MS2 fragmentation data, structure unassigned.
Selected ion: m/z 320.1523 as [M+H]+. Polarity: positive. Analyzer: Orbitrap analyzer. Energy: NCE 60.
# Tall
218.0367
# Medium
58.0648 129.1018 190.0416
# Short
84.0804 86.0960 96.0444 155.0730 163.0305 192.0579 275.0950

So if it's [M+H]+, the molecule itself is 320.1523 - 1.0073 = 319.1450 Da.
Mass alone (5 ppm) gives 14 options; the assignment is C17H22ClN3O, error -0.4 ppm, RDBE 8.
The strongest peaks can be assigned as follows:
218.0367 C12H9ClNO+, loss of C5H14N2
190.0416 C11H9ClN+, loss of C6H14N2O
129.1018 C6H13N2O+, loss of C11H10ClN
86.0960 C5H12N+, loss of C12H11ClN2O
58.0648 C3H8N+, loss of C14H15ClN2O; dimethyliminium
Which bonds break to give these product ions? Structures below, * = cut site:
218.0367 *C(=O)c1cc(-c2ccc(Cl)cc2)cn1C
190.0416 *c1cc(-c2ccc(Cl)cc2)cn1C
129.1018 *C(=O)NCCCN(C)C
86.0960 *CCCN(C)C
Compound: CN(C)CCCNC(=O)c1cc(-c2ccc(Cl)cc2)cn1C; Formula: C17H22ClN3O
